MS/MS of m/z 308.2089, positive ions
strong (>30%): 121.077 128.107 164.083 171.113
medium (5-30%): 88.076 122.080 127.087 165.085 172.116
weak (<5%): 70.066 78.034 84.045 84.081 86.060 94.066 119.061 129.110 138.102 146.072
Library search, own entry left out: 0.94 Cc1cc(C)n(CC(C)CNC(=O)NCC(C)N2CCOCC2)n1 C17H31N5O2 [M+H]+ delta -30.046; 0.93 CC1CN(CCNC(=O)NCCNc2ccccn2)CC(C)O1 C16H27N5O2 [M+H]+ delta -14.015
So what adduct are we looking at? [M+H]+
Neutral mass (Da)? 307.2008
Formula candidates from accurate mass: C15H25N5O2 (+2.6 ppm), C14H29NO6 (+7.0 ppm), C12H29N5O2S (-8.4 ppm), C10H23F2N9 (-9.2 ppm); 9 CHNOPSFCl formulas within 10 ppm
Molecular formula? C15H25N5O2
Functional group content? tertiary amine; urea; pyridine; morpholine
Proposed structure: CC(CNC(=O)NCCNc1ccccn1)N1CCOCC1
Assigned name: 1-[2-(morpholin-4-yl)propyl]-3-{2-[(pyridin-2-yl)amino]ethyl}urea
Instrument: Bruker timsTOF Pro 2
Energy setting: 40 eV
Collision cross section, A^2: 173.5
